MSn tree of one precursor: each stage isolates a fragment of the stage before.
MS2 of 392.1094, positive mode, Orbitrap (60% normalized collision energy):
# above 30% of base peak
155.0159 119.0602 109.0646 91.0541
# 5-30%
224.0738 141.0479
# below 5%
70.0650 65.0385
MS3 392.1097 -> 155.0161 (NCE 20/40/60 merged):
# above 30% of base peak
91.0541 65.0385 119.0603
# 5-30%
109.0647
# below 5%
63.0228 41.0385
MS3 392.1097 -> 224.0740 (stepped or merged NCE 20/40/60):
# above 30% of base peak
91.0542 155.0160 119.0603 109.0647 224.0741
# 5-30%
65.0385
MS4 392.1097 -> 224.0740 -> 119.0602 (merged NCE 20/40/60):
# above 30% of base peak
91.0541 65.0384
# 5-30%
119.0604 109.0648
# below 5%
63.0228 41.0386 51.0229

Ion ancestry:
C18H22N3O3S2+ -(C11H15N3OS)-> C7H7O2S+
C18H22N3O3S2+ -(C7H8N2OS)-> C11H14NO2S+
Note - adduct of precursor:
[M+H]+
Which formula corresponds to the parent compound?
C18H21N3O3S2
Connectivity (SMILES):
n1c(NC(=O)C2CCCN2S(=O)(=O)c2ccc(C)cc2)sc2c1CCC2
